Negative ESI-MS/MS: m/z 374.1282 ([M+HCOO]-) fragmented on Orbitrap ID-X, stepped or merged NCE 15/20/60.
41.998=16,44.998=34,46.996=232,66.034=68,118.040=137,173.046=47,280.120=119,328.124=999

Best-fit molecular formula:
C16H19N5OS
Annotate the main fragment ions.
280.120 C15H14N5O-; 173.046 C8H5N4O-; 118.040 C6H4N3-; 66.034 C4H4N-; 46.996 CH3S-
Total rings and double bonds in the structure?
10
SMILES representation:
CSCCC(C(=O)NCc1nnc2ccccn12)n1cccc1
